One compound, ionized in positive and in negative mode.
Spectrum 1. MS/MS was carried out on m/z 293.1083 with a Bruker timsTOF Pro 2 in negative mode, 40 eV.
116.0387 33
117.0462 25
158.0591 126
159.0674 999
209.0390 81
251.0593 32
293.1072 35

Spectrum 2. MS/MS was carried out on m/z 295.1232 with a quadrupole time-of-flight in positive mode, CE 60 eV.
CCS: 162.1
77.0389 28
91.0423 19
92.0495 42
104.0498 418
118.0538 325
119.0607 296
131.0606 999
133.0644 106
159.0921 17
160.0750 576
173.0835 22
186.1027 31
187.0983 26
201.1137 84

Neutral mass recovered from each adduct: 294.1156 from 293.1083 as [M-H]-, 294.1159 from 295.1232 as [M+H]+.
FORMULA	C13H18N4O2S
FRAGMENTS	from the [M-H]- precursor, 251.0593 C10H11N4O2S-, 159.0674 C8H7N4-
SMILES	n1cn(C(C)C)c(-c2ccccc2NS(=O)(=O)CC)n1
